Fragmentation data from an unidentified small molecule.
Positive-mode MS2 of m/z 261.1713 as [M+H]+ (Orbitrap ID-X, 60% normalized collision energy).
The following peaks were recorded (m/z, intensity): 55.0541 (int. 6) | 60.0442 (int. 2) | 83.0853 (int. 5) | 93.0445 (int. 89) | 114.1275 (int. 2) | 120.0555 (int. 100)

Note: [M+H]+ assumed; M = 261.1713 - 1.0073 = 260.1640 Da.
Candidate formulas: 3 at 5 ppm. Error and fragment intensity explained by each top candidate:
C14H20N4O +1.2 ppm, 100%
C14H28S2 +3.0 ppm, 5%
C11H21FN4O2 -3.2 ppm, 7%
Selected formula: C14H20N4O (error +1.2 ppm, RDBE 7).
Top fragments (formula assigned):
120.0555 C6H6N3+, loss of C8H15NO
93.0445 C5H5N2+, loss of C9H16N2O
83.0853 C6H11+, loss of C8H10N4O
55.0541 C4H7+, loss of C10H14N4O
Cleavage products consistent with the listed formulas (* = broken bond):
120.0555 *C1NCc2ncncc21
93.0445 *Cc1ncncc1*
83.0853 *C1CCCCC1
Correct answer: CN(C(=O)C1NCc2ncncc21)C1CCCCC1 with formula C14H20N4O
Closely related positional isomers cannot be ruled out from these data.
